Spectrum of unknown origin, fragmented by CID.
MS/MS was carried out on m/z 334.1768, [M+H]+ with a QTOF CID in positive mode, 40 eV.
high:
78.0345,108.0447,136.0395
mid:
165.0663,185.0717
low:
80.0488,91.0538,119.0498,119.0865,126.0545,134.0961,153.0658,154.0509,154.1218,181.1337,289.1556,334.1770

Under [M+H]+, neutral M equals 334.1768 - 1.0073 = 333.1695 Da.
10 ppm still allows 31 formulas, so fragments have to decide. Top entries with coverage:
C10H23N9O2S -0.1 ppm, 96%
C17H23N3O4 +2.0 ppm, 97%
C11H24N7O3P +5.1 ppm, 97%
C10H20FN9O3 +6.6 ppm, 98%
C12H21F2N7O2 -8.9 ppm, 95%
Candidate C17H23N3O4 preferred (+2.0 ppm, RDBE 8); candidates such as C10H20FN9O3 achieve the same coverage only with more heteroatom kinds.
Proposed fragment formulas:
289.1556 C16H21N2O3+, loss of formamide (or NH3 + CO) (CH3NO)
185.0717 C11H9N2O+, loss of C6H15NO3
181.1337 C10H17N2O+, loss of C7H7NO3
165.0663 C8H9N2O2+, loss of C9H15NO2
136.0395 C7H6NO2+, loss of C10H18N2O2
108.0447 C6H6NO+, loss of C11H18N2O3
78.0345 C5H4N+, loss of C12H20N2O4
The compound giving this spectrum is (2R,5S)-5-[1-(3-methoxypyridine-2-carbonyl)piperidin-4-yl]oxolane-2-carboxamide, C17H23N3O4, SMILES COc1cccnc1C(=O)N1CCC(C2CCC(C(N)=O)O2)CC1.
